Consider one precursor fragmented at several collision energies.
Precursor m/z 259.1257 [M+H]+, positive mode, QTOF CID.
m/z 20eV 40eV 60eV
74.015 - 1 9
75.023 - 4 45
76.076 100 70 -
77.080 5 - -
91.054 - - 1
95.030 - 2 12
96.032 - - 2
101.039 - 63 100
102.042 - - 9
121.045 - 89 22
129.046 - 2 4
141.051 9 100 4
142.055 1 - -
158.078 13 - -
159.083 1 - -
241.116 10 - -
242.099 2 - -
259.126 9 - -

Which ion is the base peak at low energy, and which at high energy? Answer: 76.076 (C3H10NO+) and 101.039 (C8H5+), respectively.
FRAGMENTS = 241.116 C12H15F2N2O+, 158.078 C8H10F2N+, 141.051 C8H7F2+, 121.045 C8H6F+, 101.039 C8H5+, 95.030 C6H4F+, 76.076 C3H10NO+, 75.023 C6H3+
FORMULA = C12H16F2N2O2
SMILES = O=C(NCCCO)NCCc1cc(F)ccc1F
